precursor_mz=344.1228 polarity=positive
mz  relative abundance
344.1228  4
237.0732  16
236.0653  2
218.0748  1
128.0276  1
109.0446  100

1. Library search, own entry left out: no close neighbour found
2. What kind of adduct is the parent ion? [M+H]+
3. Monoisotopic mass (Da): 343.1155
4. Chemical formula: C18H18FN3OS
5. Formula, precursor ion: C18H19FN3OS+
6. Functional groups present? thioether; benzene ring; aryl fluoride
7. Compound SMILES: Cc1ccccc1OCc1nnc(SCc2ccc(F)cc2)n1C
8. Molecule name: 3-[(4-fluorobenzyl)sulfanyl]-4-methyl-5-[(2-methylphenoxy)methyl]-4H-1,2,4-triazole
9. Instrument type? Orbitrap ID-X
10. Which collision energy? 30% (normalized)
